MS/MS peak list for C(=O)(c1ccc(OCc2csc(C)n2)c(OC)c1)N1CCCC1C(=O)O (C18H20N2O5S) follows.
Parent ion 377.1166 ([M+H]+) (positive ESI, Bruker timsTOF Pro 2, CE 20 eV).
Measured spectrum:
strong (>30%): 112.0219 [C5H6NS+] 262.0536 [C13H12NO3S+]
medium (5-30%): 264.0522
weak (<5%): 151.0393 [C8H7O3+] 227.0850 377.1168 [C18H21N2O5S+]
Collision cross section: 188.9
